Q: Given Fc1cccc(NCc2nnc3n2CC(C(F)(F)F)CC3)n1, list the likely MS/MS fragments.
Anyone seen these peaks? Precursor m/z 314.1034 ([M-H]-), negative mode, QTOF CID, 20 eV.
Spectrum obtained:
**tall, over 30%** 294.098, 314.104
**medium, 5 to 30%** 190.059, 218.085, 244.101, 254.085, 274.091
**short, up to 5%** 150.047
CCS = 165.3
